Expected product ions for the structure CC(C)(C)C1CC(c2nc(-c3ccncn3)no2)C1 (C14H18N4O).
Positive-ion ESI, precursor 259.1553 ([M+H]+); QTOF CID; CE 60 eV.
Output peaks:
122.035:100 79.029:24 106.040:14 80.037:7 121.051:5 69.070:3 95.024:3 67.029:3
